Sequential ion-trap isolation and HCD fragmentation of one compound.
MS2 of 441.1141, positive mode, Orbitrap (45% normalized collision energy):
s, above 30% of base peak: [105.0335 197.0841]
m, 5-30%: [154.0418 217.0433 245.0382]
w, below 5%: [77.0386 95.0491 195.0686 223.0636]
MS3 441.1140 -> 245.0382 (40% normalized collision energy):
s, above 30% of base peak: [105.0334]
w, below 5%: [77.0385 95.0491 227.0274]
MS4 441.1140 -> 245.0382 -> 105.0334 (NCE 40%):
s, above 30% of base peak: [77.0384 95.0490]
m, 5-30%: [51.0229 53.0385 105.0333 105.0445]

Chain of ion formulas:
C22H22ClN4O2S+ -(C10H13ClN2)-> C12H9N2O2S+ -(C5H4N2OS)-> C7H5O+
What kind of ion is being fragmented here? [M+H]+. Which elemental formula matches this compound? C22H21ClN4O2S. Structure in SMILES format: c1cccc(C(=O)Nc2nc(CC(=O)N3CCN(c4ccccc4Cl)CC3)cs2)c1.
